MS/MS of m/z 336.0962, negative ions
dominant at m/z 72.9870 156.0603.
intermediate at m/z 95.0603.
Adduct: [M-H]-
Formula: C14H19N5OS2
Precursor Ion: C14H18N5OS2-
Fragments: 156.0603 C6H10N3S-, 95.0603 C5H7N2-
Groups: urea; thiazole
Smiles: CCCCc1nnc(NC(=O)NC(c2nccs2)C2CC2)s1
Instrument: Bruker timsTOF Pro 2
Collision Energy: 40 eV
Ccs: 189.1
